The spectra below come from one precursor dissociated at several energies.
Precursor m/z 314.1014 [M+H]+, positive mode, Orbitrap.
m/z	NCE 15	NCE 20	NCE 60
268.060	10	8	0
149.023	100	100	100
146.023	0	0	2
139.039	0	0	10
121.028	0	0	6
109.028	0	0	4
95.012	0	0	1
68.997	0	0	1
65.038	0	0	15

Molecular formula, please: C17H15NO5
Output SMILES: CCOC(=O)c1ccccc1NC(=O)c1ccc2c(c1)OCO2
